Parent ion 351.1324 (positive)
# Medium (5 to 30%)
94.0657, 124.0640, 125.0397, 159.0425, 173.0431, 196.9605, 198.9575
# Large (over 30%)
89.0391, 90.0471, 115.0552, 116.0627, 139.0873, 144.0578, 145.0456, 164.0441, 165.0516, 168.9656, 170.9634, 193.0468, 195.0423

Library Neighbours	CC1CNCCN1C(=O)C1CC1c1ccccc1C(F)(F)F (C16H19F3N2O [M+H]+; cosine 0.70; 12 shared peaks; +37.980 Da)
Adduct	[M+H]+
Candidate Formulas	C18H17F3N2O2 (+2.6 ppm), C12H19F5N2O4 (-3.9 ppm), C20H18N2O4 (-4.4 ppm), C18H23ClN2OS (+9.0 ppm); 88 CHNOPSFCl formulas within 10 ppm
Formula	C18H17F3N2O2
Fragments	195.0423 C11H6F3+; 159.0425 C8H6F3+; 89.0391 C7H5+
Smiles	Cc1ccn(C)c(=O)c1NC(=O)C1CC1c1ccccc1C(F)(F)F
Instrument	Bruker timsTOF Pro 2
Collision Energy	60 eV
Ccs	174.0
